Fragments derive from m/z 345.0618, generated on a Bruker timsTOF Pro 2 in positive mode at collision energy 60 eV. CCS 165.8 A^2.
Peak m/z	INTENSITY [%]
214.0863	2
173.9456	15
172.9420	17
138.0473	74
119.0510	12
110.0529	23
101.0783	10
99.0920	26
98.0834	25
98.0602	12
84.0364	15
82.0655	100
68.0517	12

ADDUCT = [M+H]+
NEUTRAL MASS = 344.0536
PRECURSOR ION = C14H19BrFN2O2+
FRAGMENTS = 172.9420 C6H3BrF+; 110.0529 C7H7F+; 99.0920 C5H11N2+; 98.0834 C5H10N2+; 98.0602 C5H8NO+; 84.0364 C5H5F+; 82.0655 C5H8N+; 68.0517 C4H6N+
FORMULA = C14H18BrFN2O2
GROUPS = amide; secondary amine; benzene ring; aryl fluoride; aryl bromide
SMILES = CC(Oc1ccc(F)cc1Br)C(=O)N1CCCNCC1
NAME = 2-(2-bromo-4-fluorophenoxy)-1-(1,4-diazepan-1-yl)propan-1-one
